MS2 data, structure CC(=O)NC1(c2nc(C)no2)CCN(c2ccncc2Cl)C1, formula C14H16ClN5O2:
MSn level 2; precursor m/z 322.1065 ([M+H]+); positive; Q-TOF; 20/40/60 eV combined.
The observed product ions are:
>30%: 322.1076 [C14H17ClN5O2+]
5-30%: 113.0030, 141.0220 [C6H6ClN2+], 238.0753 [C11H13ClN3O+], 249.0549 [C11H10ClN4O+], 263.0704 [C12H12ClN4O+]
<5%: 83.0245 [C3H3N2O+], 129.0221 [C5H6ClN2+], 179.0379 [C9H8ClN2+], 196.0642 [C9H11ClN3+], 207.0321 [C10H8ClN2O+], 280.0971 [C12H15ClN5O+]
Collision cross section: 175.9
